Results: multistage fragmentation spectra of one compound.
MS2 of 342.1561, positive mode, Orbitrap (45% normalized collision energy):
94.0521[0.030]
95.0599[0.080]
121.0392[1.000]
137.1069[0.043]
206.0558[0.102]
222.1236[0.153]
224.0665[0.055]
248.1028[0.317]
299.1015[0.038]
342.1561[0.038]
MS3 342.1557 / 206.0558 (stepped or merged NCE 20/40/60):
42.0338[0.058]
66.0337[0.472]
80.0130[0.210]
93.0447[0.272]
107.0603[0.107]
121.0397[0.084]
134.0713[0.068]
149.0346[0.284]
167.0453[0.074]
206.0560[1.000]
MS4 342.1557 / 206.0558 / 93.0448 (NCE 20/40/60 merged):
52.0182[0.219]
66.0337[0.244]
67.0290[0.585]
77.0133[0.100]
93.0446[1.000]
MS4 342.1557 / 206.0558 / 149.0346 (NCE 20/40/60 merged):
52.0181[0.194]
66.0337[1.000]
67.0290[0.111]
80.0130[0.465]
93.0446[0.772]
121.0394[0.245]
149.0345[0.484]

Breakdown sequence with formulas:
C17H20N5O3+, minus C8H12N2 gives C9H8N3O3+, minus C4H3NO3 gives C5H5N2+
C17H20N5O3+, minus C8H12N2 gives C9H8N3O3+, minus C2H3NO gives C7H5N2O2+
- Note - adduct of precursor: [M+H]+
- Composition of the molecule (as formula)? C17H19N5O3
- Top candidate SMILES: CCCn1c(C(=O)Nc2cccnc2)cc2c(=O)n(C)c(=O)n(C)c21
